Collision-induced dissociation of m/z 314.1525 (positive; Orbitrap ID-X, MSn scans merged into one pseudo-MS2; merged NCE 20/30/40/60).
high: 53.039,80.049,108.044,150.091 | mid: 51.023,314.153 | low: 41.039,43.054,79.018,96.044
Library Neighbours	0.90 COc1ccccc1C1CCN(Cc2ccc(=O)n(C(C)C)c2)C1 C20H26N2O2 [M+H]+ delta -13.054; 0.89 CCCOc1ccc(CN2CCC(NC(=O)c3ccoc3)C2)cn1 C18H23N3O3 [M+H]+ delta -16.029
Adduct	[M+H]+
Neutral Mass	313.1460
Formula	C14H23N3O3S
Fragments	150.091 C9H12NO+, 108.044 C6H6NO+, 80.049 C5H6N+, 53.039 C4H5+, 51.023 C4H3+
Name	N-{1-[(6-PROPOXYPYRIDIN-3-YL)METHYL]PYRROLIDIN-3-YL}METHANESULFONAMIDE
Smiles	CCCOc1ccc(CN2CCC(NS(C)(=O)=O)C2)cn1
